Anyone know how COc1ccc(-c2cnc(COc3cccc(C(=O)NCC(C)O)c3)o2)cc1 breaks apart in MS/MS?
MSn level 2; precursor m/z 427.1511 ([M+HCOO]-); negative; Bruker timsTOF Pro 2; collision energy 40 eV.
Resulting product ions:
mz=194.083 int=100; mz=220.098 int=79; mz=148.041 int=53; mz=159.032 int=25; mz=176.071 int=18; mz=205.074 int=15; mz=161.048 int=13; mz=218.083 int=13; mz=174.055 int=12; mz=150.057 int=10; mz=304.085 int=7; mz=146.024 int=6; mz=160.040 int=5; mz=188.061 int=5; mz=192.067 int=4; mz=204.067 int=4; mz=120.022 int=3; mz=348.113 int=3; mz=178.054 int=2; mz=206.086 int=2
CCS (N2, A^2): 197.7
